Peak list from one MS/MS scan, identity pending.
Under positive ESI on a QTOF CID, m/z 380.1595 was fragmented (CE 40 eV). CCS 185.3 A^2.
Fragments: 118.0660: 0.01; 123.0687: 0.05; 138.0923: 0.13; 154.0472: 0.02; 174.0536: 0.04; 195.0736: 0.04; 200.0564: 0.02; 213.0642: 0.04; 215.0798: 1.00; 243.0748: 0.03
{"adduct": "[M+H]+", "formula": "C19H20F3N3O2", "smiles": "COc1cccc(C)c1NC(=O)C1CCc2nc(C)nc(C(F)(F)F)c2C1"}
